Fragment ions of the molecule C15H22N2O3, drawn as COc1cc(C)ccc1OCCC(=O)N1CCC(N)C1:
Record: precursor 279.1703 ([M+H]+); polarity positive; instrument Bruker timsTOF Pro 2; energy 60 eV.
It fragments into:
#m/z  RelativeIntensity
70.066  18
85.041  33
91.056  31
95.062  34
106.043  10
108.058  11
135.045  79
136.053  100
CCS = 167.5
